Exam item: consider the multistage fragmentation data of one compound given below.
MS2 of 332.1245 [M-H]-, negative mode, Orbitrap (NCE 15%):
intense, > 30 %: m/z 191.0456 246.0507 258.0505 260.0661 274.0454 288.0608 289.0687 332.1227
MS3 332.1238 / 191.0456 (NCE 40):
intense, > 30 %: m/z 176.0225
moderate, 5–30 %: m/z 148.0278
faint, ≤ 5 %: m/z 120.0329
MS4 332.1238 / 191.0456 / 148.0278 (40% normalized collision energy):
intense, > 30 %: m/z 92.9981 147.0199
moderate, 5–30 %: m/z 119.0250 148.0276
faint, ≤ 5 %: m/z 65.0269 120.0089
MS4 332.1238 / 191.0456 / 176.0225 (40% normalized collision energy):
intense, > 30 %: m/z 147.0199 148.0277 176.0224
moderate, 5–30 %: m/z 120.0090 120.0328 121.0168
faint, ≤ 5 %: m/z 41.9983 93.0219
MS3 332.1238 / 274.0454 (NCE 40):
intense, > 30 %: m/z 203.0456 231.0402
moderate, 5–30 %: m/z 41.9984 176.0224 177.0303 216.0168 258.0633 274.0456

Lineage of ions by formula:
C16H18N3O5-, minus C7H11NO2 gives C9H7N2O3-, minus C2H3O gives C7H4N2O2-
C16H18N3O5-, minus C7H11NO2 gives C9H7N2O3-, minus CH3 gives C8H4N2O3-
C16H18N3O5-, minus C4H10 gives C12H8N3O5-
1. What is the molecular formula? C16H19N3O5
2. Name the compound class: Diazines / Pyrimidines and pyrimidine derivatives
3. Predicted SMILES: COC1=Cc2c(nc3n(c2=O)C(C)C(=O)NC3(O)C(C)C)OC=C1
